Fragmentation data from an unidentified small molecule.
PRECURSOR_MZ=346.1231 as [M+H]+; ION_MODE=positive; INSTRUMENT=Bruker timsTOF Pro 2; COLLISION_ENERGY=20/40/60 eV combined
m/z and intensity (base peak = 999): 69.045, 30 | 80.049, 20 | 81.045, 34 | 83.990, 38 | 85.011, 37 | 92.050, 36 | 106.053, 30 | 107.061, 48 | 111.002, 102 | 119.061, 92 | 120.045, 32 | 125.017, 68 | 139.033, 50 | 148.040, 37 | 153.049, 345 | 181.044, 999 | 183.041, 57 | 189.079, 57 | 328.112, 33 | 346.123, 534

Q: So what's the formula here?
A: C17H19N3O3S
Q: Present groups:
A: amide; thioether; benzene ring; imidazole
Q: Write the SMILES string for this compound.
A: O=C(CSc1nccn1C1CC1)Nc1ccc2c(c1)OCCCO2
Q: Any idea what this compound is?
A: 2-[(1-cyclopropyl-1H-imidazol-2-yl)sulfanyl]-N-(3,4-dihydro-2H-1,5-benzodioxepin-7-yl)acetamide
